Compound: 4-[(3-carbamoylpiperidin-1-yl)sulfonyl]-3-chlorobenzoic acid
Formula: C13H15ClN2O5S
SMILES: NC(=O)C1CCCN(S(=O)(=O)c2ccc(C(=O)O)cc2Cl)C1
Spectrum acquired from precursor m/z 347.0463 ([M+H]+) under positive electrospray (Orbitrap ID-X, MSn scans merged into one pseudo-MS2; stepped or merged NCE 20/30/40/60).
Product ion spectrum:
Mz=55.0417, I=4; Mz=55.0542, I=6; Mz=72.9839, I=15; Mz=82.0650, I=5; Mz=83.0729, I=9; Mz=84.0808, I=3; Mz=91.0541, I=2; Mz=98.9995, I=100; Mz=109.0284, I=4; Mz=129.0101, I=4; Mz=147.0441, I=5; Mz=154.9893, I=45; Mz=173.0001, I=4; Mz=182.9957, I=17; Mz=201.0658, I=2; Mz=218.9514, I=35; Mz=247.9778, I=22; Mz=302.0249, I=66
